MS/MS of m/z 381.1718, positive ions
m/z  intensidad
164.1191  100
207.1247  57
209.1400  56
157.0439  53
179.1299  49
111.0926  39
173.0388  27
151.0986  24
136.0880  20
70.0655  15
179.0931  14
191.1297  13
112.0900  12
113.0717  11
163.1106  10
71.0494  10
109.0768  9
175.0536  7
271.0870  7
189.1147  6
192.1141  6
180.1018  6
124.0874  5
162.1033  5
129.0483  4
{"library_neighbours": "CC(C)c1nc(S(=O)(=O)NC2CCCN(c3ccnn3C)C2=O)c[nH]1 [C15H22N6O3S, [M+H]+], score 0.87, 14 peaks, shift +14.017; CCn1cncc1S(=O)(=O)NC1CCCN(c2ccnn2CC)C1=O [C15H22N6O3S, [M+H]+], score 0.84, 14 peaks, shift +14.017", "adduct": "[M+H]+", "neutral_mass": "380.1631", "formula": "C16H24N6O3S", "fragments": "209.1400 C10H17N4O+, 207.1247 C10H15N4O+, 179.1299 C9H15N4+, 164.1191 C9H14N3+, 157.0439 C6H9N2OS+, 151.0986 C7H11N4+, 136.0880 C7H10N3+, 111.0926 C6H11N2+", "smiles": "CCn1nccc1N1CCCC(NS(=O)(=O)c2c[nH]c(C(C)C)n2)C1=O", "instrument": "Bruker timsTOF Pro 2", "collision_energy": "40 eV", "ccs": "188.0"}
